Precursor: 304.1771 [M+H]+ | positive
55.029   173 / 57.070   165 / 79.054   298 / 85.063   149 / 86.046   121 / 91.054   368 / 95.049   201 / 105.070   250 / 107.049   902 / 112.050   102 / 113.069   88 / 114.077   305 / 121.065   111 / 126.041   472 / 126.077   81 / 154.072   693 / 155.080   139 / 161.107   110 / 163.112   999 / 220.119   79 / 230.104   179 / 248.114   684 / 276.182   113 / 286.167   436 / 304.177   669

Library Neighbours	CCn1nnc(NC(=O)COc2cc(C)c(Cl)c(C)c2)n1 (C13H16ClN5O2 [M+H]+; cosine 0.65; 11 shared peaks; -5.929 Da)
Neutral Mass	303.1695
Formula	C15H21N5O2
Fragments	286.167 C15H20N5O+, 248.114 C11H14N5O2+, 163.112 C11H15O+, 154.072 C5H8N5O+, 126.041 C3H4N5O+, 114.077 C3H8N5+, 107.049 C7H7O+, 91.054 C7H7+
Rdbe	8
Smiles	CCC(C)c1ccc(OCC(=O)Nc2nnn(CC)n2)cc1
Instrument	Orbitrap ID-X
Collision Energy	merged NCE 20/30/60
